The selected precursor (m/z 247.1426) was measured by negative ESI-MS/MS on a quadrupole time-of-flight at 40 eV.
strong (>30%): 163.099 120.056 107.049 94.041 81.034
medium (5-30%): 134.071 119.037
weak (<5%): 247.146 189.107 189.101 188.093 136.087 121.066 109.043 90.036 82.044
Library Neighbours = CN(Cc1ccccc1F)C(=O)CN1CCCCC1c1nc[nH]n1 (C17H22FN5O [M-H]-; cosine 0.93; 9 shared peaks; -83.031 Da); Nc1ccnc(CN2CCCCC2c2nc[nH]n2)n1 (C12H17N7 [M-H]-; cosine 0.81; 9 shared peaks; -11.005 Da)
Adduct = [M-H]-
Formula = C10H16N8
Fragments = 163.099 C8H11N4-; 120.056 C6H6N3-; 107.049 C5H5N3-; 94.041 C4H4N3-; 81.034 C3H3N3-
Smiles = Cn1nnnc1CN1CCCCC1c1nc[nH]n1
